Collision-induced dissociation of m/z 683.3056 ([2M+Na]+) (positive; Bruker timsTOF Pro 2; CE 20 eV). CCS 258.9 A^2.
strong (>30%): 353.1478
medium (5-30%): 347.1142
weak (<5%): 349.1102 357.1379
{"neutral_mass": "330.1580", "formula": "C18H22N2O4", "precursor_ion": "C36H44N4NaO8+"}
